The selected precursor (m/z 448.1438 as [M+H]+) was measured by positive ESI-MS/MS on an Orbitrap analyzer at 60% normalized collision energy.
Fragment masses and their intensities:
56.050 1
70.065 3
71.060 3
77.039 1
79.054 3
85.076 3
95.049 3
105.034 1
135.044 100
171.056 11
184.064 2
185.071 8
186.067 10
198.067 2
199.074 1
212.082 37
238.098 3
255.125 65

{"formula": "C23H21N5O3S", "smiles": "S=C(NCc1ccc2c(c1)OCO2)N1CCN(c2ncnc3c2oc2ccccc23)CC1", "name": "Amuvatinib"}
